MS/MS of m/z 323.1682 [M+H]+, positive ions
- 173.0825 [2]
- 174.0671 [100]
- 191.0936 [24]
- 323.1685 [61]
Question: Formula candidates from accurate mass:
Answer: C8H22ClF3N8 (+0.4 ppm), C16H20F2N4O (+1.3 ppm), C16H28F2S2 (+2.7 ppm); 31 CHNOPSFCl formulas within 10 ppm
Question: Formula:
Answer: C16H20F2N4O
Question: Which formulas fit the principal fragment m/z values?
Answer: 191.0936 C9H11N4O+, 174.0671 C9H8N3O+
Question: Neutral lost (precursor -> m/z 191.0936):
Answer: C7H10F2
Question: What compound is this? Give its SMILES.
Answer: Cn1ccc(-c2cc(C(=O)NC3CCC(C(F)F)CC3)n[nH]2)c1
Question: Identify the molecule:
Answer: N-[4-(difluoromethyl)cyclohexyl]-5-(1-methyl-1H-pyrrol-3-yl)-1H-pyrazole-3-carboxamide
Question: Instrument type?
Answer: Bruker timsTOF Pro 2
Question: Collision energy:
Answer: 20 eV
Question: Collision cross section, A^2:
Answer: 182.4
